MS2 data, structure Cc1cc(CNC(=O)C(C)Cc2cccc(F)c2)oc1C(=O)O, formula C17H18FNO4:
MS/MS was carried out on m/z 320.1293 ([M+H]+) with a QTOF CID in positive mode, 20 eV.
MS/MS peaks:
>30%: m/z 139.040,302.119
5-30%: m/z 137.077,165.072,180.083,191.052,273.093,320.129
CCS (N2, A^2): 170.5
